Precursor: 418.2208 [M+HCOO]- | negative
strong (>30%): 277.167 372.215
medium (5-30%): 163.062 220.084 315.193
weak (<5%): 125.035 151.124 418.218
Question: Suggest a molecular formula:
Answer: C18H27N7O2
Question: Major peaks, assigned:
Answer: 372.215 C18H26N7O2-; 277.167 C14H21N4O2-; 220.084 C9H10N5O2-
Question: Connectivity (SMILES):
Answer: CCC(CC)n1nc(C(=O)N2Cc3nnc(C)n3CC2C(=O)NC)cc1C
Question: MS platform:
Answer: Bruker timsTOF Pro 2
Question: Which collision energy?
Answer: 20 eV
Question: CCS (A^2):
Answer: 199.3
